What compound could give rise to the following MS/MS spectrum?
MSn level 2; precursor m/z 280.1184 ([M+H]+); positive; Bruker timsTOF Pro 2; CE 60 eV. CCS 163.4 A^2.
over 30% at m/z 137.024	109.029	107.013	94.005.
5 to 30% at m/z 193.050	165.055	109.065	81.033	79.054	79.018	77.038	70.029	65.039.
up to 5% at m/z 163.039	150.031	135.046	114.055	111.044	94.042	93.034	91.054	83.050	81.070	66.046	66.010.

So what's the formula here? C14H17NO5
Annotated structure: O1CCOc2c(OC)cc(C(=O)N3CCOCC3)cc21
